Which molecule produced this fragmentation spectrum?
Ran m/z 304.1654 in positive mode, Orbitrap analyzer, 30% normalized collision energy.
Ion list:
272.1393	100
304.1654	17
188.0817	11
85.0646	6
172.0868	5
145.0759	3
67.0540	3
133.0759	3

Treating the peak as [M+H]+ leaves a neutral of 304.1654 - 1.0073 = 303.1581 Da.
12 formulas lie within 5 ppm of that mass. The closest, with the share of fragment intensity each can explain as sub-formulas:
C16H21N3O3 -0.6 ppm, 100%
C13H25ClF3NO +1.5 ppm, 76%
C8H23ClFN7O2 -1.5 ppm, 84%
C9H21N9OS -2.8 ppm, 85%
C9H18FN9O2 +4.5 ppm, 21%
Fragment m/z 188.0817 (C10H10N3O+) is derivable from C16H21N3O3 only; C9H21N9OS lacks the atoms for it.
Formula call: C16H21N3O3 | -0.6 ppm | RDBE 8
Reading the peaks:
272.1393 C15H18N3O2+, loss of methanol (CH4O)
188.0817 C10H10N3O+, loss of C6H12O2
172.0868 C10H10N3+, loss of C6H12O3
145.0759 C9H9N2+, loss of C7H13NO3
85.0646 C5H9O+, loss of C11H13N3O2
67.0540 C5H7+, loss of C11H15N3O3
Matched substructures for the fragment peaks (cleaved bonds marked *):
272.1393 *Cc1nc2ccccc2n1CC(=O)NCC1CCCO1
145.0759 *Cc1nc2ccccc2n1C*
85.0646 *CC1CCCO1
Our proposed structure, COCc1nc2ccccc2n1CC(=O)NCC1CCCO1, matches the formula C16H21N3O3.
